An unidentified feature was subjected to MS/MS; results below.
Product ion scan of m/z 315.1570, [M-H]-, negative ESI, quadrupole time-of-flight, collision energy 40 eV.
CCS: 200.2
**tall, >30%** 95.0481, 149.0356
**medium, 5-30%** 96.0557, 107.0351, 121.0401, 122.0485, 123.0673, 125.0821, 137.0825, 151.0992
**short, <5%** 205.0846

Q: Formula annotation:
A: C15H20N6O2
Q: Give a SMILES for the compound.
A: COc1ccc(NC(=O)C2Cn3c(C)nnc3CN2C)c(C)n1
